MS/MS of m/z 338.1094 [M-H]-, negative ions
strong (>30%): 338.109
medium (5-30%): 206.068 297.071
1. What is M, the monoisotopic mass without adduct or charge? 339.1179
2. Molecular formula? C13H17N5O6
3. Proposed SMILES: C=CCn1c(=O)n(C2OC(CO)C(O)C2O)c2[nH]c(N)nc(=O)c21
4. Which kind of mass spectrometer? Orbitrap ID-X
5. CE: 20% (normalized)
